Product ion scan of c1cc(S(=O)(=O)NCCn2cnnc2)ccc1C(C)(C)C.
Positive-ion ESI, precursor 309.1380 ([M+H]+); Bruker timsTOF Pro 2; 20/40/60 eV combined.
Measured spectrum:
over 30%:
91.0546,105.0703,133.1016,240.1055,309.1384
5 to 30%:
70.0404,77.0390,79.0546,115.0545,117.0702,118.0776,131.0860,161.1077,197.0634
up to 5%:
93.0704,103.0547
